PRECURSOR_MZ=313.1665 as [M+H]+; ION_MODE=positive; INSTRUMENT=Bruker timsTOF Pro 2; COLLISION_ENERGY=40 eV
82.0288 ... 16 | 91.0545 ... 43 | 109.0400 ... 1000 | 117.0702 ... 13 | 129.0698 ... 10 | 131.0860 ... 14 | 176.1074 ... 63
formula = C17H20N4O2
precursor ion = C17H21N4O2+
fragments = 176.1074 C11H14NO+; 109.0400 C5H5N2O+; 91.0545 C7H7+
diagnostic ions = 91.0545 = benzyl/tropylium
rdbe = 10
groups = amide, lactam, benzene ring, pyrazole
name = 5-methyl-N-{[(2R,3S)-1-methyl-5-oxo-2-phenylpyrrolidin-3-yl]methyl}-1H-pyrazole-4-carboxamide
smiles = Cc1[nH]ncc1C(=O)NCC1CC(=O)N(C)C1c1ccccc1
